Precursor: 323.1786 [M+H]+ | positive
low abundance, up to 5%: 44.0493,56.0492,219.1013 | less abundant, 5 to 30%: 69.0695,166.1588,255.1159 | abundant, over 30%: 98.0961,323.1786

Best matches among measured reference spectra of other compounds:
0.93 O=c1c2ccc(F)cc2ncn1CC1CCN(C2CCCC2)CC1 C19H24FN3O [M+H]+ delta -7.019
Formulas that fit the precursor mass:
C17H26N2O2S (-0.5 ppm), C16H28ClFO3 (+0.7 ppm), C15H20F2N6 (-1.3 ppm), C12H21F3N6O (-4.9 ppm); 14 CHNOPSFCl formulas within 5 ppm
Chemical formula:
C17H26N2O2S
Fragment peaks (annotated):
166.1588 C11H20N+, 98.0961 C6H12N+, 69.0695 C5H9+
Which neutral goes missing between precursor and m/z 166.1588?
C6H7NO2S
Structural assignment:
O=S(=O)(NCC1CCN(C2CCCC2)CC1)c1ccccc1
Instrument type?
Orbitrap ID-X
Energy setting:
merged NCE 20/45/60
